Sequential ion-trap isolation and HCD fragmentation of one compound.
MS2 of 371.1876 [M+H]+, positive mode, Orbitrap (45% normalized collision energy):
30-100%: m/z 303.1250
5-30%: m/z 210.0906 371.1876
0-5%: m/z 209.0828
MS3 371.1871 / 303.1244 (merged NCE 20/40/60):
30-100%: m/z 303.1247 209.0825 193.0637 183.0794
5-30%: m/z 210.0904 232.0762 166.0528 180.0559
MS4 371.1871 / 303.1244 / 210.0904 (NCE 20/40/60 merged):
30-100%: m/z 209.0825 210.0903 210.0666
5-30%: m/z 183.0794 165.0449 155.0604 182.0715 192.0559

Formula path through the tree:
C23H23N4O+, minus C5H8 gives C18H15N4O+
{"formula": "C23H22N4O", "class": "Benzenoids > Benzene and substituted derivatives > Diphenylethers", "smiles": "Nc1ncnc2c1c(-c1ccc(Oc3ccccc3)cc1)cn2C1CCCC1"}
